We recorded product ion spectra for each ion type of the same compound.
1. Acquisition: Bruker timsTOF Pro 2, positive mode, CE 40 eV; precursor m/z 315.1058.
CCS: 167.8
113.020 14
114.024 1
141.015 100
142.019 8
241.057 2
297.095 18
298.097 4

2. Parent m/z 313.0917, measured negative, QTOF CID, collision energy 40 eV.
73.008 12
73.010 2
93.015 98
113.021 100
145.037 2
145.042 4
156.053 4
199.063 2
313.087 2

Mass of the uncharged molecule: 314.0985 from 315.1058 as [M+H]+, 314.0990 from 313.0917 as [M-H]-.
FORMULA	C16H12F2N4O
FRAGMENTS	from the [M-H]- precursor, 113.021 C6H3F2-, 93.015 C6H2F-, 73.008 C6H-
SMILES	Cn1cnnc1-c1ccccc1NC(=O)c1cc(F)ccc1F
